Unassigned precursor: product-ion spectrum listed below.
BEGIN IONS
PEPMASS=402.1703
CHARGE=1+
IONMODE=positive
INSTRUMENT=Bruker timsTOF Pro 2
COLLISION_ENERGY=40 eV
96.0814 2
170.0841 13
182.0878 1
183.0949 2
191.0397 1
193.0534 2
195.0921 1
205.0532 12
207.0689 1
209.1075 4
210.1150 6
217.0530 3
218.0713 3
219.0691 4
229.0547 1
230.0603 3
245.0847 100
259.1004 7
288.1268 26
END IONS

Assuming [M+H]+, what neutral mass results? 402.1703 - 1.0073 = 401.1630 Da.
Accurate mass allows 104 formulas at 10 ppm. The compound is C20H24ClN5O2 (+2.9 ppm, 11 rings plus double bonds).
Product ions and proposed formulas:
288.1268 C16H19ClN3+, loss of C4H6N2O2
259.1004 C15H16ClN2+, loss of C5H9N3O2
245.0847 C14H14ClN2+, loss of C6H11N3O2
205.0532 C11H10ClN2+, loss of C9H15N3O2
170.0841 C11H10N2+, loss of C9H15ClN3O2
Rough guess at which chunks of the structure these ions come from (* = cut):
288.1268 *CN1Cc2cnn(-c3ccccc3Cl)c2CC(C)(C)C1
259.1004 *Cc1cnn(-c2ccccc2Cl)c1CC(C)(C)C*
205.0532 *Cc1cnn(-c2ccccc2Cl)c1C*
Assigned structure COCc1noc(CN2Cc3cnn(-c4ccccc4Cl)c3CC(C)(C)C2)n1; molecular formula C20H24ClN5O2.
